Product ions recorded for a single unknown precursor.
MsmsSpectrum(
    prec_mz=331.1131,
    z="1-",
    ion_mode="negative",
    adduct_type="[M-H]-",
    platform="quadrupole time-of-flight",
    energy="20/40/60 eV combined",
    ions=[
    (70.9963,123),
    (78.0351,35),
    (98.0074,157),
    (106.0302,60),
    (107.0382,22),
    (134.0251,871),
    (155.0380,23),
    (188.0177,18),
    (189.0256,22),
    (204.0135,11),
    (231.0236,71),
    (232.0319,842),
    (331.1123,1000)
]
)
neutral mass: 332.1195
precursor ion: C17H19N2O3S-
fragments: 232.0319 C11H8N2O2S-; 231.0236 C11H7N2O2S-; 134.0251 C7H4NO2-; 106.0302 C6H4NO-; 98.0074 C4H4NS-; 78.0351 C5H4N-
formula: C17H20N2O3S
rdbe: 9
groups: amide; alcohol; benzene ring; thiazole
smiles: Cc1ncsc1C(=O)Nc1ccc(OC2CCCCC2O)cc1
